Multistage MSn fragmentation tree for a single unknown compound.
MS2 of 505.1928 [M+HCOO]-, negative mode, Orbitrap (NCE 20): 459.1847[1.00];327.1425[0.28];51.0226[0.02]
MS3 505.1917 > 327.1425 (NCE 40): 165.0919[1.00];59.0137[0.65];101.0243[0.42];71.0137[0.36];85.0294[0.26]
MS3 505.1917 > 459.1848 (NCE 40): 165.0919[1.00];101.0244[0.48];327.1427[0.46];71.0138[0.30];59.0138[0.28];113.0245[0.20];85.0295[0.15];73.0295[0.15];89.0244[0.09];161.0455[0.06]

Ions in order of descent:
C22H33O13- -(C6H10O6)-> C16H23O7-
C22H33O13- -(CH2O2)-> C21H31O11-
From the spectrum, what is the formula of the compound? C21H32O11. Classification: Lipids and lipid-like molecules > Fatty Acyls > Fatty acyl glycosides. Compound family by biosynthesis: Shikimates and Phenylpropanoids / Phenylethanoids (C6-C2) / Phenylethanoids. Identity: 6''-Arabinosylrhododendrin. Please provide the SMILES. c1cc(O)ccc1CCC(C)OC1OC(COC2OC(CO)C(O)C2O)C(O)C(O)C1O.
